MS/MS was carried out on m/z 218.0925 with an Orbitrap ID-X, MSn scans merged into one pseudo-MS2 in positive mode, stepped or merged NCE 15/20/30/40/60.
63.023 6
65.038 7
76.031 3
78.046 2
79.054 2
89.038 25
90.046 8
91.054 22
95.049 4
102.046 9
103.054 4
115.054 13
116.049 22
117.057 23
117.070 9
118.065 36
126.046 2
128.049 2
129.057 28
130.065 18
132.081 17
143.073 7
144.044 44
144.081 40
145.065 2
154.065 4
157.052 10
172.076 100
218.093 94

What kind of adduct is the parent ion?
[M+H]+
Molecular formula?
C11H11N3O2
Main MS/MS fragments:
103.054 C8H7+, 91.054 C7H7+, 90.046 C7H6+, 89.038 C7H5+, 76.031 C6H4+
Structure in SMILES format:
CCc1ccccc1-n1cc(C(=O)O)nn1
